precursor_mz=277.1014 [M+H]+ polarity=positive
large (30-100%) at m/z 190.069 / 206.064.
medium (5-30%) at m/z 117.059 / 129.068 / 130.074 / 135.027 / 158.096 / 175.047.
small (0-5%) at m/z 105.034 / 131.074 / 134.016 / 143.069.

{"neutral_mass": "276.0932", "formula": "C14H16N2O2S", "fragments": "206.064 C11H12NOS+; 190.069 C11H12NS+", "smiles": "CCc1sc(=O)n(CCC(N)=O)c1-c1ccccc1", "instrument": "Bruker timsTOF Pro 2", "collision_energy": "40 eV", "ccs": "159.6"}
